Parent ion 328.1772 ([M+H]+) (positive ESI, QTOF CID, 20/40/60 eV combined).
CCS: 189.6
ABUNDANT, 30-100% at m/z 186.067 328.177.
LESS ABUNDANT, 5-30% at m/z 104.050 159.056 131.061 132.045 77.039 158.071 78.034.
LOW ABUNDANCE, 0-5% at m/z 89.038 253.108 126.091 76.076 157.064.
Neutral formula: C17H21N5O2
Q: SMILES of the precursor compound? Cc1cc(C(=O)N2CC3OCCN(C)C3C2)ccc1-n1cncn1
Name: 1-{4-[(4aS,7aR)-4-methyl-octahydropyrrolo[3,4-b][1,4]oxazine-6-carbonyl]-2-methylphenyl}-1H-1,2,4-triazole
